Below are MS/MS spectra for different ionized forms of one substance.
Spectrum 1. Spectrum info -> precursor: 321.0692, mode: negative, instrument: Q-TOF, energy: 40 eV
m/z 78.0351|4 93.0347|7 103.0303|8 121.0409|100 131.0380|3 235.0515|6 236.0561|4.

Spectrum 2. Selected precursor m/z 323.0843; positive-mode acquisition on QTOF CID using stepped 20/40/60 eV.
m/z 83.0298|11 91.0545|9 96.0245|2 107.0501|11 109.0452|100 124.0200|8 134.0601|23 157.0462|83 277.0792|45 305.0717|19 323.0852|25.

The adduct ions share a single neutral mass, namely 322.0765 from 321.0692 as [M-H]-; 322.0770 from 323.0843 as [M+H]+.
- Best-fit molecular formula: C15H12F2N2O4
- Product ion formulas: from the [M-H]- precursor, 235.0515 C14H7N2O2-; 121.0409 C6H5N2O-; 103.0303 C6H3N2-; 93.0347 C6H5O-; 78.0351 C5H4N-
- Give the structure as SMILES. O=C(NCc1ccccc1OC(F)F)c1ccc(C(=O)O)nc1
